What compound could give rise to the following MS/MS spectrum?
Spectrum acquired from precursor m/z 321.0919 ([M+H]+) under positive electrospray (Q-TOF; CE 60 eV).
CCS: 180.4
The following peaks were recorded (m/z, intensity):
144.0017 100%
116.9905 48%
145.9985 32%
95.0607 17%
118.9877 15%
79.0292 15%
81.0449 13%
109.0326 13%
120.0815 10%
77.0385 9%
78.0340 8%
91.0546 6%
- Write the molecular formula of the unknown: C15H14ClFN4O
- Translate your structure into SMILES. O=C(Nc1ccc(Cl)c(F)c1)c1ccc(N2CCCC2)nn1
- Assigned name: N-(4-chloro-3-fluorophenyl)-6-(pyrrolidin-1-yl)pyridazine-3-carboxamide
